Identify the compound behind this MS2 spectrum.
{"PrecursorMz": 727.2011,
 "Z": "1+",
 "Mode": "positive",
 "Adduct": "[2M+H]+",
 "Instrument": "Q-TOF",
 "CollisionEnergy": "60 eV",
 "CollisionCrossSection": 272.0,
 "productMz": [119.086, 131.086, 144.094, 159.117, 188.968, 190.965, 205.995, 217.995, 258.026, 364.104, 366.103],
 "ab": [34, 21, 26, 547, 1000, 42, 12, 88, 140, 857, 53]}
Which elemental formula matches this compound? C18H21NO3S2. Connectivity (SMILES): Cc1ccc(C2CCN(C(=O)c3ccc(S(C)(=O)=O)s3)C2)c(C)c1.
